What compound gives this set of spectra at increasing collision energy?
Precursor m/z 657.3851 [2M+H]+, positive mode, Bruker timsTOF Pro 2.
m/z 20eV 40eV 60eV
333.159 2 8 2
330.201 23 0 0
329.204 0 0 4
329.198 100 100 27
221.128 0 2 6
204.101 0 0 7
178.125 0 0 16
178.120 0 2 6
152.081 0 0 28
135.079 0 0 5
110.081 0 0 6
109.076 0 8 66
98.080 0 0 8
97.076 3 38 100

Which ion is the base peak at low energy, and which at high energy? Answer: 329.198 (C18H25N4O2+) and 97.076 (C5H9N2+), respectively.
formula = C18H24N4O2
name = N-[(3,5-dimethyl-1H-pyrazol-4-yl)methyl]-2-methyl-2-phenylmorpholine-4-carboxamide
smiles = Cc1n[nH]c(C)c1CNC(=O)N1CCOC(C)(c2ccccc2)C1
